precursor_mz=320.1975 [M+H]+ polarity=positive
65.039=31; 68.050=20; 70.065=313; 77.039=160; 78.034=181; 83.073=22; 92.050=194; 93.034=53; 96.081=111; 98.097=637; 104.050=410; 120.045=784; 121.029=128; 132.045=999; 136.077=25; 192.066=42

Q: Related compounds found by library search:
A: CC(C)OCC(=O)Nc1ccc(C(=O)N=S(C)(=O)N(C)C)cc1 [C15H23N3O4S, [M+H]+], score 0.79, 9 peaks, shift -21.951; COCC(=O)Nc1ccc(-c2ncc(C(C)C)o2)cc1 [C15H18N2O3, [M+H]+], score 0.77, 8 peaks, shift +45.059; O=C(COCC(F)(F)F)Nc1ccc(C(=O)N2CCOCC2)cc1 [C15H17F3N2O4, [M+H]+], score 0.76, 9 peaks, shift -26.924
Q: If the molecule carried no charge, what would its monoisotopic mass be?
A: 319.1896
Q: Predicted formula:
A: C17H25N3O3
Q: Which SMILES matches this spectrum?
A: COCC(=O)Nc1ccc(C(=O)N(C)C2CCCN(C)C2)cc1
Q: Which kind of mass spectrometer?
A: Bruker timsTOF Pro 2
Q: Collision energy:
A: 60 eV
Q: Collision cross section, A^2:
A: 185.8
